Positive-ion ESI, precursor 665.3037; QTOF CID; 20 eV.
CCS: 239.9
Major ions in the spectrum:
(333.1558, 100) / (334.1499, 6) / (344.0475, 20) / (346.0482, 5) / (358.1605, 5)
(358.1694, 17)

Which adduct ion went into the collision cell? [2M+H]+
Molecular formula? C16H20N4O4
